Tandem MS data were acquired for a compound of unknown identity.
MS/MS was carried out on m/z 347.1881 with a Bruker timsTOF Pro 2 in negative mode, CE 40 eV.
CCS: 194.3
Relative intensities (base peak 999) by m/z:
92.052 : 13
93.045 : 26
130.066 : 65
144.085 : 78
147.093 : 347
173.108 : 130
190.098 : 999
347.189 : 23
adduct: [M-H]-
formula: C21H24N4O
smiles: Cc1ccc2c(CCNC(=O)c3ccc(NCC4CC4)nc3)c[nH]c2c1
